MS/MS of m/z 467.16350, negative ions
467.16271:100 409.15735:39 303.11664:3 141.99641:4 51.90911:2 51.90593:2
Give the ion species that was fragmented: [M-H]-
Possible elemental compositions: C16H32Cl2F2N4O5 (-2.1 ppm), C25H28N2O5S (-2.4 ppm), C13H25F5N8O3S (+3.7 ppm), C17H27ClF6N4O2 (-4.1 ppm); 152 CHNOPSFCl formulas within 5 ppm
Which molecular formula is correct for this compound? C25H28N2O5S
Best-matching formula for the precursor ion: C25H27N2O5S-
Class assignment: Benzene and substituted derivatives / Phenoxyacetic acid derivatives
Can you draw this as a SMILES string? CC(C)(C)c1ccc(CN(Cc2cccc(OCC(=O)O)c2)S(=O)(=O)c2cccnc2)cc1
So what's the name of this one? Evatanepag
Which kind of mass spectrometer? Orbitrap ID-X
Energy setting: NCE 20
